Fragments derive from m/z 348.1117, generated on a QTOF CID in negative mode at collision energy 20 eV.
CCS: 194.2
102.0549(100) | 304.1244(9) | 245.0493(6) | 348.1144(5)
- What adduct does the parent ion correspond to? [M-H]-
- Assigned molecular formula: C17H20ClN3O3
- Label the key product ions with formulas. 304.1244 C16H19ClN3O-, 245.0493 C13H10ClN2O-, 102.0549 C4H8NO2-
- Losses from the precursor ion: CO2 (carbon dioxide) to 304.1244
- SMILES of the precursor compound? n1c(C)c(CC(=O)N(CC)CC(=O)O)c(C)n1-c1ccc(Cl)cc1
